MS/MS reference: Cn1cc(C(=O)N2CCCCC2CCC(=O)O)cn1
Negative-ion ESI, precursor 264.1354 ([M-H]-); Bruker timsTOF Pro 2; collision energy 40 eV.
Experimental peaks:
mz_array = [81.0463, 193.1337, 163.0866, 138.0906, 82.0289, 220.1424, 122.0361, 93.0473, 93.0115, 194.1413]
intensity_array = [100, 55, 7, 7, 5, 4, 3, 2, 2, 2]
assignment = ["C4H5N2-", "", "C9H11N2O-", "C8H12NO-", "C4H4NO-", "C12H18N3O-", "C5H4N3O-", "", "", ""]
CCS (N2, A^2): 163.1
